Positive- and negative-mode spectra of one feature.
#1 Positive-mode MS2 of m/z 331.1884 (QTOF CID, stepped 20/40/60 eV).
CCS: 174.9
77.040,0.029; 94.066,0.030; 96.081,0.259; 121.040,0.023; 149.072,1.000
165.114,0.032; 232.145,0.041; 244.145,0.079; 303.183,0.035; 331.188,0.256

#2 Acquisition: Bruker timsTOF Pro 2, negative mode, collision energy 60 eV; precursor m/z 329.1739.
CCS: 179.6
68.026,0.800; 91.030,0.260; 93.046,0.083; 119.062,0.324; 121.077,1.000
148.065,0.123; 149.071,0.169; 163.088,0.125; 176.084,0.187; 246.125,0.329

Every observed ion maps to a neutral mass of 330.1811 from 331.1884 as [M+H]+; 330.1812 from 329.1739 as [M-H]-.
Q: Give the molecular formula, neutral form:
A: C16H22N6O2
Q: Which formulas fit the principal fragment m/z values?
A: from the [M+H]+ precursor, 244.145 C14H18N3O+, 232.145 C13H18N3O+, 165.114 C8H13N4+, 149.072 C8H9N2O+, 96.081 C6H10N+
Q: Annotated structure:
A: O=C(c1[nH]nc2c1CCCC2)N1CCCC(O)(Cn2ccnn2)C1
